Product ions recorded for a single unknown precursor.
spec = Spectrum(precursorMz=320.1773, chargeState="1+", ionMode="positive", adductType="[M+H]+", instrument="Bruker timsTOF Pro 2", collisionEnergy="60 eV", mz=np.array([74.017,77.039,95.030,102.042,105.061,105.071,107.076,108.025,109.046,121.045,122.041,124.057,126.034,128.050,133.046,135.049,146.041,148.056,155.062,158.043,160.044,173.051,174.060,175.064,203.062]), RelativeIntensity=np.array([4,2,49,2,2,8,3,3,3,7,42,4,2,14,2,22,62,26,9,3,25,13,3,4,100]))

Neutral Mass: 319.1696
Precursor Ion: C17H23FN3O2+
Fragments: 203.062 C11H8FN2O+; 173.051 C10H6FN2+; 160.044 C9H5FN2+; 146.041 C9H5FN+; 95.030 C6H4F+
Diagnostic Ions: 109.046 = fluorobenzyl; 77.039 = phenyl
Formula: C17H22FN3O2
Rdbe: 8
Groups: amide; alcohol; benzene ring; pyrazole; aryl fluoride
Smiles: Cc1cn(-c2ccc(F)cc2)nc1C(=O)NC(CO)C(C)(C)C
